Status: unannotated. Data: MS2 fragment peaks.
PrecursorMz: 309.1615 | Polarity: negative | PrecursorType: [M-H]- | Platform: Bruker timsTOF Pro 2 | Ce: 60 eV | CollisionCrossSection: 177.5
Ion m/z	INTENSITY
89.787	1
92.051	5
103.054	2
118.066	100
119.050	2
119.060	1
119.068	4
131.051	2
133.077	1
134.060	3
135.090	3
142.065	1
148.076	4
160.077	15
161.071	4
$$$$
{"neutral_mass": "310.1681", "formula": "C19H22N2O2", "groups": "amide; benzene ring", "smiles": "CC(=O)Nc1cccc(C(C)NC(=O)CCc2ccccc2)c1"}
